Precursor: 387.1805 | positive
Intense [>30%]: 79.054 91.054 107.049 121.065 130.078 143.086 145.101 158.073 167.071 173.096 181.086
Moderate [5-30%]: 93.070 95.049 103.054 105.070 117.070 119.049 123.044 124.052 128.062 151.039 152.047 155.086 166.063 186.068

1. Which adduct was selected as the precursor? [M+H-H2O]+
2. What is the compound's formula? C22H28O7
3. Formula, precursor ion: C22H27O6+
4. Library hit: Fragransin B2
5. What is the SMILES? COc1cc(C2OC(c3cc(OC)c(O)c(OC)c3)C(C)C2C)cc(OC)c1O
6. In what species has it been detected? Licaria aurea
7. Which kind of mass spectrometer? Orbitrap ID-X
8. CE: NCE 60%
